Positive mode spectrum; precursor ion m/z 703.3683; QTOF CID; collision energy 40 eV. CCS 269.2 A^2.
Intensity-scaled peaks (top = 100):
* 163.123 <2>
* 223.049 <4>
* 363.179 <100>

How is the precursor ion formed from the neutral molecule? [2M+Na]+. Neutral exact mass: 340.1899. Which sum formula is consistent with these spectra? C19H24N4O2. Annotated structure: O=C(NCc1coc(-c2ccccc2)n1)N1CCN(CC2CC2)CC1.
